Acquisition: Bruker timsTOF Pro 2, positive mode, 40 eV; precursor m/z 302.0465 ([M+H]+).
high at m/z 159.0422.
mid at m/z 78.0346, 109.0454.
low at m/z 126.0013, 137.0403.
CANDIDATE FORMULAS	C13H10F3NO2S (+2.6 ppm), C13H13F2NOS2 (-4.8 ppm), C14H9FN3O2P (-8.0 ppm), C8H13FNO8P (+9.8 ppm); 56 CHNOPSFCl formulas within 10 ppm
FORMULA	C13H10F3NO2S
RDBE	8
SMILES	O=S(=O)(Cc1ccccc1C(F)(F)F)c1ccccn1
